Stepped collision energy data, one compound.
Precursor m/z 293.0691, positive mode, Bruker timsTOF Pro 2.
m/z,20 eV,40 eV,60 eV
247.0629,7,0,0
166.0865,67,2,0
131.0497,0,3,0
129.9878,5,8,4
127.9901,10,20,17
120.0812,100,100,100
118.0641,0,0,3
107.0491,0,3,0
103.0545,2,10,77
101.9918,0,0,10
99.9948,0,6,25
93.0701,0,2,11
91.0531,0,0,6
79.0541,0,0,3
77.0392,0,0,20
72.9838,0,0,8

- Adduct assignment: [M+H]+
- Determine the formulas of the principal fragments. 166.0865 C9H12NO2+; 127.9901 C5H3ClNO+; 120.0812 C8H10N+; 103.0545 C8H7+; 99.9948 C4H3ClN+; 93.0701 C7H9+; 77.0392 C6H5+
- Molecular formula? C14H13ClN2O3
- Candidate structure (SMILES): O=C(NC(Cc1ccccc1)C(=O)O)c1cc(Cl)c[nH]1
